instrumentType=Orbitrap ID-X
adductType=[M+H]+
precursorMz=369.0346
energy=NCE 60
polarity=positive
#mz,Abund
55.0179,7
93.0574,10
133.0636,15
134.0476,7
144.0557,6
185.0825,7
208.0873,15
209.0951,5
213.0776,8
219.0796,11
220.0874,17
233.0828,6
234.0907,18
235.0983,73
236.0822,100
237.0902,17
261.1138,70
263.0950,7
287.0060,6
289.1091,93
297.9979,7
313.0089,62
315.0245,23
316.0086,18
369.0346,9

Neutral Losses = BrH (hydrogen bromide) to 289.1091
Formula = C17H13BrN4O
Class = Benzodiazines
Smiles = c1nc(Nc2cccc(Br)c2)c2cc(NC(=O)C=C)ccc2n1
